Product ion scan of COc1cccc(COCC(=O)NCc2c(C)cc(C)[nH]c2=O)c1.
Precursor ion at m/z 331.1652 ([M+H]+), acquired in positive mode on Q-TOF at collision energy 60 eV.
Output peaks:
- Strong [> 30 %]: 136.0762 [C8H10NO+] 108.0813 [C7H10N+] 91.0545 [C7H7+] 121.0656 [C8H9O+] 93.0578 [C6H7N+]
- Medium [5–30 %]: 77.0389 [C6H5+] 78.0466 [C6H6+] 106.0652 [C7H8N+] 107.0725 92.0495 [C6H6N+] 65.0391 [C5H5+] 106.0413 [C7H6O+] 124.0766 [C7H10NO+] 79.0546 [C6H7+] 80.0492 [C5H6N+]
- Weak [≤ 5 %]: 81.0702 [C6H9+]
Collision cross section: 173.1
